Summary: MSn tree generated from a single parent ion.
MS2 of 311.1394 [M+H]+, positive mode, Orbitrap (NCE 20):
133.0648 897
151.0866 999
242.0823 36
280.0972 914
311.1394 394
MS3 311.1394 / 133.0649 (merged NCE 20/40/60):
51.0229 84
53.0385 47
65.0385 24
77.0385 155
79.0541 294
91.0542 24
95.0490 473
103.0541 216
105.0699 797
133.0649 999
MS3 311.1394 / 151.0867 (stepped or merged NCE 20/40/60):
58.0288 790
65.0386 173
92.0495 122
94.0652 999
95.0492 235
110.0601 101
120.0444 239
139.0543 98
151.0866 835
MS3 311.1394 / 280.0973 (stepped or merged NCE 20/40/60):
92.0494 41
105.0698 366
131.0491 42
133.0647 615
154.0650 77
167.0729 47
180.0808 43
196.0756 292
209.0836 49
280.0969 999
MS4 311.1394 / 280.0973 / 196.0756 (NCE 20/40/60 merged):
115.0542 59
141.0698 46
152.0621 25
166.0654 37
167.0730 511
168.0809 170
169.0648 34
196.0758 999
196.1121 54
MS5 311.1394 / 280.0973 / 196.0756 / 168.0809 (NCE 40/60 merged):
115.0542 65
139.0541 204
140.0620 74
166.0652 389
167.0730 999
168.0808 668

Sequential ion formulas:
C18H19N2O3+, minus C9H10N2O2 gives C9H9O+
C18H19N2O3+, minus C10H8O2 gives C8H11N2O+
C18H19N2O3+, minus CH5N gives C17H14NO3+, minus C4H4O2 gives C13H10NO+, minus CO gives C12H10N+
Neutral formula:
C18H18N2O3
Tentative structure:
CNC(=O)c1cccc(NC(=O)C2CCOc3ccccc32)c1
